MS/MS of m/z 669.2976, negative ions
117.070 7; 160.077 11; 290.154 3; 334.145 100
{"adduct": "[2M-H]-", "formula": "C21H21NO3", "precursor_ion": "C42H41N2O6-", "smiles": "C(=O)(c1ccc2c(c1)CCC2)N1CC(C(=O)O)C(c2ccccc2)C1", "name": "rac-(3R,4R)-1-(2,3-dihydro-1H-indene-5-carbonyl)-4-phenylpyrrolidine-3-carboxylic acid", "instrument": "Bruker timsTOF Pro 2", "collision_energy": "40 eV", "ccs": "259.9"}
